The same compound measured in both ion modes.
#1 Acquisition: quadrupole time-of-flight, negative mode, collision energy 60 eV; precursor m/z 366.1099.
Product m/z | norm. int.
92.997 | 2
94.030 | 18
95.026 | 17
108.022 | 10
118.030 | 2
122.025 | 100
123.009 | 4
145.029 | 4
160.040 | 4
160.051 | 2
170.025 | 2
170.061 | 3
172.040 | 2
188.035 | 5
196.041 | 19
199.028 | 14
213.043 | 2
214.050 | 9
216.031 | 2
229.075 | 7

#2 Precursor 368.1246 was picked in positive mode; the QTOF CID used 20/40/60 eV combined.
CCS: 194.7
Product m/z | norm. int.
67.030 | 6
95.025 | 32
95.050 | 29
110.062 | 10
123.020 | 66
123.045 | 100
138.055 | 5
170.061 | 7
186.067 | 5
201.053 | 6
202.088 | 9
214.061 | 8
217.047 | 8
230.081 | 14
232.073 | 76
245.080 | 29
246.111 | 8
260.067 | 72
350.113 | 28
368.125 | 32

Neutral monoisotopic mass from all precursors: 367.1172 from 366.1099 as [M-H]-; 367.1173 from 368.1246 as [M+H]+.
formula: C19H17N3O5
fragments: from the [M+H]+ precursor, 260.067 C12H10N3O4+, 232.073 C11H10N3O3+, 123.045 C7H7O2+, 123.020 C5H3N2O2+, 95.025 C4H3N2O+
smiles: COc1ccc(Oc2cc(NC(=O)c3ccc(=O)[nH]n3)ccc2OC)cc1
